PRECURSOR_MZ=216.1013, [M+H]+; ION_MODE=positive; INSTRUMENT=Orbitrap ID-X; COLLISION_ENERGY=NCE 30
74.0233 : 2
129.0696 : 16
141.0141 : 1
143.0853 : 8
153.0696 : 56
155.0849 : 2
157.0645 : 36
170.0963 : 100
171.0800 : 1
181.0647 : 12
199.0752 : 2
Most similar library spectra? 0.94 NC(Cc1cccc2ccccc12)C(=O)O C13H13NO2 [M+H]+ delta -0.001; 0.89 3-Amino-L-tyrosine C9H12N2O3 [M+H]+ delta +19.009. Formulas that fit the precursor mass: C8H14ClN5 (+1.2 ppm), C13H13NO2 (-2.8 ppm), C8H13F4NO (+3.2 ppm), C5H15ClFN5O (-4.1 ppm), C6H10FN7O (+4.4 ppm). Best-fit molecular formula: C13H13NO2. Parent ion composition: C13H14NO2+. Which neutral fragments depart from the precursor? CH2O2 (formic acid (or H2O + CO)) to 170.0963. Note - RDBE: 8. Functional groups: carboxylic acid; primary amine; benzene ring. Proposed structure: NC(Cc1ccc2ccccc2c1)C(=O)O. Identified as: 3-(2-Naphthyl)-L-alanine.
